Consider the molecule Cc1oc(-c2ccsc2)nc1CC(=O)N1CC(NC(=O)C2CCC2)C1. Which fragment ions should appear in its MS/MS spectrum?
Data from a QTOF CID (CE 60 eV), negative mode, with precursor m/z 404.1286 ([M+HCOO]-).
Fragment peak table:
82.9953=100; 163.0100=38; 178.0325=33; 144.0450=27; 125.0069=25; 84.0457=9; 185.0358=8; 144.0520=4; 176.0177=4
